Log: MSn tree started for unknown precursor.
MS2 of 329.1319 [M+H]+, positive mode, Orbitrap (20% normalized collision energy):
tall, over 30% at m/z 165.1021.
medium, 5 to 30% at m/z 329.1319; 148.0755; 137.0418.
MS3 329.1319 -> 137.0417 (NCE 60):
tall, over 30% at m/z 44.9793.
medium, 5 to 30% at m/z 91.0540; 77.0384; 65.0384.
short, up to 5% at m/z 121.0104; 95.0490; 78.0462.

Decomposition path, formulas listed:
C18H21N2O2S+ -(C10H12N2O2)-> C8H9S+
Q: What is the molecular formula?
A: C18H20N2O2S
Q: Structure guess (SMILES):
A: COc1cc(C=NNC(=O)CSc2ccccc2C)ccc1C
